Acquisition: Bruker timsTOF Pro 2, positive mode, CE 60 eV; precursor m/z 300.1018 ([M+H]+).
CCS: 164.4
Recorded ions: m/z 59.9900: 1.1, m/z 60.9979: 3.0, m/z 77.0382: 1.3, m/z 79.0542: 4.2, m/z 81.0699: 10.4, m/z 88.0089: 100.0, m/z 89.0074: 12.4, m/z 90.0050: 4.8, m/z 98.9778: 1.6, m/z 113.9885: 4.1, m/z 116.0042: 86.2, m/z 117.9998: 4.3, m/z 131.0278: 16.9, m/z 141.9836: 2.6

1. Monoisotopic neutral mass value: 299.0940
2. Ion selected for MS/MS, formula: C12H18N3O4S+
3. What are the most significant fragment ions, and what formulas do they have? 131.0278 C4H7N2OS+, 116.0042 C3H4N2OS+, 88.0089 C2H4N2S+, 81.0699 C6H9+, 79.0542 C6H7+
4. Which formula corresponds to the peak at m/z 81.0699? C6H9+
5. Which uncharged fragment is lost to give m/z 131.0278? C8H11NO3
6. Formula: C12H17N3O4S
7. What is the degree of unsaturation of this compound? 6
8. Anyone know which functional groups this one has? carboxylic acid, methoxy, urea, thiazole
9. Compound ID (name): 4-{[(5-methoxy-1,3-thiazol-2-yl)carbamoyl]amino}cyclohexane-1-carboxylic acid
10. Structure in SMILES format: c1(OC)cnc(NC(=O)NC2CCC(C(=O)O)CC2)s1
